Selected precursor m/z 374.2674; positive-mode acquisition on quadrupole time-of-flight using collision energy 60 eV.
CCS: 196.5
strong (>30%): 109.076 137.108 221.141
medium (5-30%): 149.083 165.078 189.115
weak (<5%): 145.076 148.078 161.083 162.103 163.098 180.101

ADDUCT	[M+H]+
FORMULA	C19H31N7O
SMILES	CCn1nc(C)c(CN(C)c2cc(N3CC(OC)CC3CN)ncn2)c1C
